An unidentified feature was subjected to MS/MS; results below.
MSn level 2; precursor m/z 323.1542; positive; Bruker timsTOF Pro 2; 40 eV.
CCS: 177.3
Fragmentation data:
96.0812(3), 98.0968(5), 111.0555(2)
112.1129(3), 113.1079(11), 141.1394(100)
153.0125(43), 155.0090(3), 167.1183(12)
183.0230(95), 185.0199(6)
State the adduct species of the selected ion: [M+H]+. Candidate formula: C15H22N4O2S. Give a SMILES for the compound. CN1C2CCC1CN(C(=O)Nc1nc3c(s1)COCC3)CC2.
